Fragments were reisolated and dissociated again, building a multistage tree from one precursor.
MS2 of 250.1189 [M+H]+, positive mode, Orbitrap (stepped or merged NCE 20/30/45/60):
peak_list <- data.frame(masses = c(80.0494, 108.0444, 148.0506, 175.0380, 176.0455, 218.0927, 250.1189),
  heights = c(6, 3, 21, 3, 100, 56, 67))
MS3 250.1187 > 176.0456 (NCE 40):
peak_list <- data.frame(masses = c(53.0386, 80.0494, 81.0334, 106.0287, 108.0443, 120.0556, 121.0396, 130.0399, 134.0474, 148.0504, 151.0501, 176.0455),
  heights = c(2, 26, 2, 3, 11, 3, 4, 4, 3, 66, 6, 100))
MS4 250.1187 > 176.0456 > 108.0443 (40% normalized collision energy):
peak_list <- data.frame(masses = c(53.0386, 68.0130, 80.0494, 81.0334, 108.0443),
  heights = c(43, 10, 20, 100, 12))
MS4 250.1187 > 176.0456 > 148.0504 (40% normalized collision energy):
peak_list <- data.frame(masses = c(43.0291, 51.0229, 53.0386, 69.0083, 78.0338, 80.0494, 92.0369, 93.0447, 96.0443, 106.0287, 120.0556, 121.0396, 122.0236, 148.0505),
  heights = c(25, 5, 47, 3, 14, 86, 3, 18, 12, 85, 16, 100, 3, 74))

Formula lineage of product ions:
C12H16N3O3+ -(C4H10O)-> C8H6N3O2+ -(CO)-> C7H6N3O+
- Molecular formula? C12H15N3O3
- Is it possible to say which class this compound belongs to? Organoheterocyclic compounds > Benzimidazoles > 2-benzimidazolylcarbamic acid esters
- 2D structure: CCCOc1ccc2nc(NC(=O)OC)[nH]c2c1
- Identify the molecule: Oxibendazole
